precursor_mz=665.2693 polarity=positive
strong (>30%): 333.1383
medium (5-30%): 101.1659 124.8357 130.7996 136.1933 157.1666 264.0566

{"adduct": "[2M+H]+", "neutral_mass": "332.1307", "formula": "C16H20N4O2S", "precursor_ion": "C32H41N8O4S2+", "instrument": "Bruker timsTOF Pro 2", "collision_energy": "20 eV", "ccs": "241.3"}
